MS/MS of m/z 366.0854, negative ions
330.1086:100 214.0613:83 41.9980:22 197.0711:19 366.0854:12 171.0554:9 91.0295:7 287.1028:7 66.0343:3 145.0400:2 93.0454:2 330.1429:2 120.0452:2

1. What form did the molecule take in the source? [M+Cl]-
2. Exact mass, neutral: 331.1168
3. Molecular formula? C16H17N3O5
4. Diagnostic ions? 41.9980 = cyanate
5. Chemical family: Pyrimidine 2-deoxyribonucleosides
6. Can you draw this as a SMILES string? O=C(Nc1ccn(C2CC(O)C(CO)O2)c(=O)n1)c1ccccc1
7. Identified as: N4-Benzoyl-2'-deoxycytidine
8. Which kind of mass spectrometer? Orbitrap ID-X
9. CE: NCE 15/20/60 merged
